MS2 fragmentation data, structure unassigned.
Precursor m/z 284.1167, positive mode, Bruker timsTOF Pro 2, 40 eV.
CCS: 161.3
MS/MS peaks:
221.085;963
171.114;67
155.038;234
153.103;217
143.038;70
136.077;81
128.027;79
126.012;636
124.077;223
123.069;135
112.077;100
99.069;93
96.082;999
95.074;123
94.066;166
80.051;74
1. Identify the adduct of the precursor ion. [M+H]+
2. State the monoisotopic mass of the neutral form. 283.1088
3. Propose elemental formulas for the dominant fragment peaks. 221.085 C12H14ClN2+, 126.012 C6H5ClN+, 96.082 C6H10N+
4. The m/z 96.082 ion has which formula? C6H10N+
5. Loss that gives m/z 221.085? CH5NO2
6. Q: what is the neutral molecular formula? C13H18ClN3O2
7. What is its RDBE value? 6
8. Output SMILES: NC(=O)CC1(O)CCCN(Cc2ncccc2Cl)C1
